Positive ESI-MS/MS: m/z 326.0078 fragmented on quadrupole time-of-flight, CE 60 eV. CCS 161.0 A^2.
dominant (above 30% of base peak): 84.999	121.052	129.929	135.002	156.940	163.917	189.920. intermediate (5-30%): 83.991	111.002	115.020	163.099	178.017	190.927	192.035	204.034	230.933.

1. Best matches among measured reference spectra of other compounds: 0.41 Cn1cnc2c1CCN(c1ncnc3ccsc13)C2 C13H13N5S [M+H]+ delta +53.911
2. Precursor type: [M+H]+
3. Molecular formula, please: C11H12BrN5S
4. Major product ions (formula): 204.034 C8H6N5S+; 192.035 C7H6N5S+; 190.927 C4H4BrN2S+; 189.920 C4H3BrN2S+; 178.017 C6H4N5S+; 156.940 C4H2BrN2+; 135.002 C6H3N2S+; 115.020 C3H5N3S+
5. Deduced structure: n1cncc(Br)c1Sc1nnc2n1CCCCC2
6. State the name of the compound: 5-bromo-4-{5H,6H,7H,8H,9H-[1,2,4]triazolo[4,3-a]azepin-3-ylsulfanyl}pyrimidine
